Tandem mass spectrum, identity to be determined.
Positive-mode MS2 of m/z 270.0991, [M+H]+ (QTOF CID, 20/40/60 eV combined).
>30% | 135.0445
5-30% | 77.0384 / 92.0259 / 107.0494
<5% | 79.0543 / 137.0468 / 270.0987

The [M+H]+ assignment implies a neutral mass of 270.0991 - 1.0073 = 269.0918 Da.
Taking C13H11N5O2 from the 19 candidates at 10 ppm (+2.0 ppm error, RDBE 11).
Subformula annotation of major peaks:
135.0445 C8H7O2+, loss of C5H5N5; methylenedioxybenzyl or methoxybenzoyl
107.0494 C7H7O+, loss of C6H5N5O
77.0384 C6H5+, loss of C7H7N5O2; phenyl
Structure: COc1ccc(C(=O)Nc2ccnc3ncnn23)cc1 (C13H11N5O2).
